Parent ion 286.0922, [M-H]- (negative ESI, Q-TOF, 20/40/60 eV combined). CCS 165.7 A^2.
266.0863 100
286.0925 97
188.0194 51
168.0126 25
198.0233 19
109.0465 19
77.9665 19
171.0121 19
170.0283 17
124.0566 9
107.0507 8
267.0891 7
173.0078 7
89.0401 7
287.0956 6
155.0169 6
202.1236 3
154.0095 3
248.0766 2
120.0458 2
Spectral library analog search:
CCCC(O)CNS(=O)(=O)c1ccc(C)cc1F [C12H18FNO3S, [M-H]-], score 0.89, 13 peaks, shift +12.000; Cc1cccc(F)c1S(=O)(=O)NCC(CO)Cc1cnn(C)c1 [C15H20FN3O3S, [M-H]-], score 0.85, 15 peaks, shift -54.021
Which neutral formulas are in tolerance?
C13H18FNO3S (+1.2 ppm), C10H23Cl2N3S (+1.7 ppm), C7H19FN5O2PS (+4.8 ppm); 29 CHNOPSFCl formulas within 10 ppm
Q: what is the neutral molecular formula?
C13H18FNO3S
What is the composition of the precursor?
C13H17FNO3S-
What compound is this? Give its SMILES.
c1(C)ccc(S(=O)(=O)NCC2CCCC2O)c(F)c1
